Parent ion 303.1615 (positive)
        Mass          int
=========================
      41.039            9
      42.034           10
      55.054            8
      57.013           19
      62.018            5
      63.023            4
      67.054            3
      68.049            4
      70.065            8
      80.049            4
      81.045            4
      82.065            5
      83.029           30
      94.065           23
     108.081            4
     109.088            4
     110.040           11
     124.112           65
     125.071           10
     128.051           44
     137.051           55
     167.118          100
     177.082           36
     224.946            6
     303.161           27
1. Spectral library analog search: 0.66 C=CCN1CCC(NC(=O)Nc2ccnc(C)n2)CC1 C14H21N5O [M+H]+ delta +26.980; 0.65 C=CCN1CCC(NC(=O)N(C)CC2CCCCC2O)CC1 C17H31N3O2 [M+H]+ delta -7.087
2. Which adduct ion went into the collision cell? [M+H]+
3. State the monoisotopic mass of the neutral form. 302.1543
4. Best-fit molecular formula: C16H19FN4O
5. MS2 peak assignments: 167.118 C9H15N2O+, 137.051 C7H6FN2+, 124.112 C8H14N+, 94.065 C6H8N+, 42.034 C2H4N+
6. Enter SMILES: c1(C(=O)NC2CN(C3CC3)CC2C)ncc2c(F)cccn12
7. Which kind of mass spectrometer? Orbitrap ID-X, MSn scans merged into one pseudo-MS2
8. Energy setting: merged NCE 20/30/40/60
